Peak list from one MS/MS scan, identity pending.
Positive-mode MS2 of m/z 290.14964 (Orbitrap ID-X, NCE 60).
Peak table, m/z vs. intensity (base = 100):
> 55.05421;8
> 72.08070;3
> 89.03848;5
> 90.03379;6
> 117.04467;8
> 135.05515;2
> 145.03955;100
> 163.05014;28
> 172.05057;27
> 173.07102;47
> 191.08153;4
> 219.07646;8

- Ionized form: [M+H]+
- Which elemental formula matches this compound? C15H19N3O3
- Candidate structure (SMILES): CCn1nc(C(=O)NC(C)(C)CO)c(=O)c2ccccc21
